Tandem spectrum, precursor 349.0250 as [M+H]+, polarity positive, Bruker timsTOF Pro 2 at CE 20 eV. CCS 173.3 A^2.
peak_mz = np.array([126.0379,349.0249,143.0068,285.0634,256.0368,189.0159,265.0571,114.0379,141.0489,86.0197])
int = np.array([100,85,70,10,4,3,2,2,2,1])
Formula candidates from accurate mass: C18H5FN2O5 (-1.5 ppm), C13H14ClFN2O2S2 (+2.3 ppm), C13H9ClN6O2S (-5.5 ppm), C16H4F4N2O3 (+5.5 ppm), C9H7F6N4O2P (-9.6 ppm); 138 CHNOPSFCl formulas within 10 ppm
What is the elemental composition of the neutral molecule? C13H14ClFN2O2S2
What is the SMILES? Cc1nc(CNS(=O)(=O)Cc2ccc(F)c(Cl)c2)sc1C
